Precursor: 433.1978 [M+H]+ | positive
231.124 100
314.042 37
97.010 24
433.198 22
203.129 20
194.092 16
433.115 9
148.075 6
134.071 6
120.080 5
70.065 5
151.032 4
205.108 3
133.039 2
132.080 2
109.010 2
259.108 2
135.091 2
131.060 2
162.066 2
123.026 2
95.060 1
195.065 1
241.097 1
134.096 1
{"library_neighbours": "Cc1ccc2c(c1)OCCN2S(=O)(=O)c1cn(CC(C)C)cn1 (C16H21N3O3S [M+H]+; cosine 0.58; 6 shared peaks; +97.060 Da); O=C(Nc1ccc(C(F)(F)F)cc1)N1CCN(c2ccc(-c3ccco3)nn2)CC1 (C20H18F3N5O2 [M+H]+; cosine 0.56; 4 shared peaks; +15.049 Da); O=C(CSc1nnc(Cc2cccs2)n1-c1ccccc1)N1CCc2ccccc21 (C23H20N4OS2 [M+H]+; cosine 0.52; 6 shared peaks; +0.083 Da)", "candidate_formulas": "C19H29FN2O8 (-0.6 ppm), C23H24N6O3 (-1.1 ppm), C18H33ClN6S2 (+2.0 ppm); 82 CHNOPSFCl formulas within 5 ppm", "formula": "C23H24N6O3", "groups": "amide; methoxy; benzene ring; pyrrolidine", "smiles": "COc1ccccc1-c1ccc(=O)n(C2CN(C(=O)c3ccc(N4CCCC4)nn3)C2)n1", "instrument": "Orbitrap ID-X", "collision_energy": "stepped or merged NCE 20/30/60"}
